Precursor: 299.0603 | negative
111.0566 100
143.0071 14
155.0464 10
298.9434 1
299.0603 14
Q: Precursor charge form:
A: [M-H]-
Q: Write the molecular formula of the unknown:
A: C13H14ClFN2O3
Q: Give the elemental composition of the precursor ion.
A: C13H13ClFN2O3-
Q: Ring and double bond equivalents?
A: 7
Q: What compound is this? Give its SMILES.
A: O=C(O)CC1C(=O)NCCN1Cc1ccc(F)cc1Cl
Q: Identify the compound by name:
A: [1-(2-chloro-4-fluorobenzyl)-3-oxo-2-piperazinyl]acetic acid
Q: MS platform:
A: Orbitrap ID-X
Q: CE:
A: 20% (normalized)
